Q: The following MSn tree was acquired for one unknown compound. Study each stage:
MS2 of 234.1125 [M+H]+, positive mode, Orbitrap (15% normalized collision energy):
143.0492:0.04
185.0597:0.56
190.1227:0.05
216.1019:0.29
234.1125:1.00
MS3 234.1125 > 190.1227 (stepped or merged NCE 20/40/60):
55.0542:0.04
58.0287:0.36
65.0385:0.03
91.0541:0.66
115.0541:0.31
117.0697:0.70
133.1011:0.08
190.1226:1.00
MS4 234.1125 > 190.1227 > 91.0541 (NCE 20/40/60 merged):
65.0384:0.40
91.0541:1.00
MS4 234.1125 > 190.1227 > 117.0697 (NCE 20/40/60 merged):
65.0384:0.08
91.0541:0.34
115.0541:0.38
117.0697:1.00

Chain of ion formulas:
C13H16NO3+ -(CO2)-> C12H16NO+ -(C5H9NO)-> C7H7+
C13H16NO3+ -(CO2)-> C12H16NO+ -(C3H7NO)-> C9H9+
FORMULA: C13H15NO3
CLASS: Organoheterocyclic compounds / Piperidines
SMILES: CN1C(=O)CCC(C(=O)O)C1c1ccccc1
